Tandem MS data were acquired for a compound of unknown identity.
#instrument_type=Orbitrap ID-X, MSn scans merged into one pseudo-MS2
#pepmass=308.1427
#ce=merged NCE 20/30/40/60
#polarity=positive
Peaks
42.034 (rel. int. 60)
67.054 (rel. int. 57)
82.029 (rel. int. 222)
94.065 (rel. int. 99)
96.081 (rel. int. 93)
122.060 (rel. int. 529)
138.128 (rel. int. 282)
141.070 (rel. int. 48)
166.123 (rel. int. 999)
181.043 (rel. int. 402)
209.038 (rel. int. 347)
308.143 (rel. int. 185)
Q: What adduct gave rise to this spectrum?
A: [M+H]+
Q: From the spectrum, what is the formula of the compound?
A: C15H21N3O2S
Q: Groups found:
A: amide, thioether, piperidine, pyrimidine
Q: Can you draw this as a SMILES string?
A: Cc1cnc2n(c1=O)C(CC(=O)N1CCC(C)CC1)CS2
